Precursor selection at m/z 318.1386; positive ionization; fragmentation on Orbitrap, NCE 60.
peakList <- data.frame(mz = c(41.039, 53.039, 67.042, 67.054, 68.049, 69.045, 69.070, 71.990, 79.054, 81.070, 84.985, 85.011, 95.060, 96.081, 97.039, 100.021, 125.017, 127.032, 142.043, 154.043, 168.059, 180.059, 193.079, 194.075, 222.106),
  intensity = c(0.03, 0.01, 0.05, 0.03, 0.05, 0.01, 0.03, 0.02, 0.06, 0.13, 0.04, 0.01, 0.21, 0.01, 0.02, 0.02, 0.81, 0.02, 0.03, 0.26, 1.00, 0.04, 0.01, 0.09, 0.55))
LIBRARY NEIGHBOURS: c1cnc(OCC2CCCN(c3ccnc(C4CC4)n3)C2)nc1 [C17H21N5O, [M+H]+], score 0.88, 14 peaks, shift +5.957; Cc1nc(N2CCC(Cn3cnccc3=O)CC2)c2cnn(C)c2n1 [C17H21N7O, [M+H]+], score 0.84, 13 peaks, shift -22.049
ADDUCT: [M+H]+
CANDIDATE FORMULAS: C15H19N5OS (+0.9 ppm), C12H20FN5O2S (-2.7 ppm), C13H24N3O2PS (-4.3 ppm), C12H17F2N5O3 (+4.3 ppm); 21 CHNOPSFCl formulas within 5 ppm
FORMULA: C15H19N5OS
SMILES: c1cnc(OCC2CCCN(c3nnc(C4CC4)s3)C2)nc1
